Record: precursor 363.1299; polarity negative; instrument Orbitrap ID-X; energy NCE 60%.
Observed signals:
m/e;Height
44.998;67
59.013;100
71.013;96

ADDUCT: [M-H]-
FORMULA: C15H24O10
RDBE: 4
CLASS: Organooxygen compounds
SMILES: OCC1OC(OC2OCCC3C(O)C4OC4(CO)C23)C(O)C(O)C1O
NAME: Dihydrocatalpol
